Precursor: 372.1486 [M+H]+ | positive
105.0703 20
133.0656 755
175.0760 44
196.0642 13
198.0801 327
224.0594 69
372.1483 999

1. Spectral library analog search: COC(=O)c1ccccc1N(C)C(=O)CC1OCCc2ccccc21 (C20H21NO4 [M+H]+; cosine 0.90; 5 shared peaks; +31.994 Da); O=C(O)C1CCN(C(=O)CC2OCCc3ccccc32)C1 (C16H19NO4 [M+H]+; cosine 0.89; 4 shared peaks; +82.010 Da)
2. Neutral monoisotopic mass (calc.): 371.1401
3. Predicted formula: C20H22ClN3O2
4. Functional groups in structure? amide; benzene ring; pyridine; piperazine; aryl chloride
5. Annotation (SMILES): O=C(CC1OCCc2ccccc21)N1CCN(c2ccc(Cl)cn2)CC1
6. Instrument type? Bruker timsTOF Pro 2
7. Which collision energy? 20 eV
